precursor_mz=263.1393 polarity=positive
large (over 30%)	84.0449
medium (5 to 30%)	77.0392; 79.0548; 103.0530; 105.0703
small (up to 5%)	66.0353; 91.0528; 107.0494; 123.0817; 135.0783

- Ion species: [M+H]+
- Which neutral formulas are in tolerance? C14H18N2O3 (+1.1 ppm), C13H23ClO3 (-5.9 ppm), C14H21ClF2 (+7.8 ppm); 13 CHNOPSFCl formulas within 10 ppm
- Identify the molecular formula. C14H18N2O3
- Main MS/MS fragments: 105.0703 C8H9+; 103.0530 C8H7+; 84.0449 C4H6NO+; 79.0548 C6H7+; 77.0392 C6H5+
- From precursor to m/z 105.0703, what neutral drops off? C6H10N2O3
- Best-matching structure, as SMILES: Cc1cccc(C)c1OCC(=O)NC1CNC(=O)C1
- MS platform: Bruker timsTOF Pro 2
- Energy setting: 60 eV
- Collision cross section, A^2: 170.5
